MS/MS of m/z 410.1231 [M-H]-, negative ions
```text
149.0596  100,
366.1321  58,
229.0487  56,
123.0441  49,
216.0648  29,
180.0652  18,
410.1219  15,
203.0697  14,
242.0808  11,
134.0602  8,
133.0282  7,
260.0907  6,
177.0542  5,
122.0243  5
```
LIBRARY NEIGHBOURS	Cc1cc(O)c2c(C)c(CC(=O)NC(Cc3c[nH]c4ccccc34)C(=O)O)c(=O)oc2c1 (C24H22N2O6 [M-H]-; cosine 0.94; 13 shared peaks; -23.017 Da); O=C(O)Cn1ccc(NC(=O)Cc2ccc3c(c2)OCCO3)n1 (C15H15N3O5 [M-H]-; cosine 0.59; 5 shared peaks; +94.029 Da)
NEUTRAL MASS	411.1318
CANDIDATE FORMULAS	C23H22FNO3S (-0.2 ppm), C18H22F5NO2S (+3.0 ppm), C10H18F5N7O5 (+3.5 ppm), C22H21NO7 (-3.5 ppm); 81 CHNOPSFCl formulas within 5 ppm
FORMULA	C22H21NO7
FRAGMENTS	366.1321 C21H20NO5-, 229.0487 C13H9O4-, 216.0648 C12H10NO3-, 180.0652 C9H10NO3-, 149.0596 C9H9O2-
CLASS	Carboxylic acids and derivatives / Amino acids, peptides, and analogues
GROUPS	carboxylic acid, amide, phenol, benzene ring
SMILES	Cc1cc(O)c2c(C)c(CC(=O)NC(Cc3ccc(O)cc3)C(=O)O)c(=O)oc2c1
NAME	EiM07-29502
INSTRUMENT	Orbitrap ID-X
COLLISION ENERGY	NCE 30
